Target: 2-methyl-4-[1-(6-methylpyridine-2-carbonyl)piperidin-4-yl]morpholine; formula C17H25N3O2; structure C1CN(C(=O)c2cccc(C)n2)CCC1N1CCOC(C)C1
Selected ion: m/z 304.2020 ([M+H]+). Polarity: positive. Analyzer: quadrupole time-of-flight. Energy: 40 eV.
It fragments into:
peakList = [
    (92.050, 1.00),
    (120.045, 0.40),
    (203.118, 0.22),
    (149.071, 0.11),
    (122.060, 0.02),
    (221.128, 0.02),
    (140.107, 0.02),
    (84.081, 0.02)
]
CCS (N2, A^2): 165.0
